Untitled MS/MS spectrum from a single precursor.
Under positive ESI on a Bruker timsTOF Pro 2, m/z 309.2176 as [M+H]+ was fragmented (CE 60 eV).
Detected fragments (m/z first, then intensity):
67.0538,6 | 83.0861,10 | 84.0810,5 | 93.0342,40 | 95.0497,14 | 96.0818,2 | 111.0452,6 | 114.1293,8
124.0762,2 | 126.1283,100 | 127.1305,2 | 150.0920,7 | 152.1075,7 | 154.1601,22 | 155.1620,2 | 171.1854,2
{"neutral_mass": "308.2100", "precursor_ion": "C17H29N2O3+", "fragments": "154.1601 C10H20N+, 152.1075 C9H14NO+, 150.0920 C9H12NO+, 126.1283 C8H16N+, 114.1293 C7H16N+, 95.0497 C6H7O+, 93.0342 C6H5O+, 83.0861 C6H11+", "diagnostic_ions": "84.0810 = tetrahydropyridinium (piperidine type)", "formula": "C17H28N2O3", "rdbe": "5", "groups": "carboxylic acid; amide; tertiary amine; piperidine", "smiles": "CC1CC(C)CN(CCCNC(=O)C2(C(=O)O)CC=CC2)C1"}
